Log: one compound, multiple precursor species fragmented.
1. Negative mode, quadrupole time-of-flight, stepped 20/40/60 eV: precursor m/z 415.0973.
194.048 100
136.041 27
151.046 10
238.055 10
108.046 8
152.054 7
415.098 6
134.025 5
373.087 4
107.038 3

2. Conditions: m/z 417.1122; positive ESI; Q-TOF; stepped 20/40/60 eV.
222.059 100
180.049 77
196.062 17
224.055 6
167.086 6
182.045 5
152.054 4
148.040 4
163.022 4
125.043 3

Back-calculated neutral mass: 416.1046 from 415.0973 as [M-H]-, 416.1049 from 417.1122 as [M+H]+.
Formula	C20H20N2O6S
Fragments	from the [M-H]- precursor, 238.055 C11H12NO3S-, 152.054 C8H10NS-, 151.046 C8H9NS-, 136.041 C7H6NO2-, 108.046 C6H6NO-
Smiles	CC(=O)Nc1sc2c(c1C(=O)OCC(=O)Nc1ccc3c(c1)OCO3)CCCC2
Name	[(1,3-dioxaindan-5-yl)carbamoyl]methyl 2-acetamido-4,5,6,7-tetrahydro-1-benzothiophene-3-carboxylate
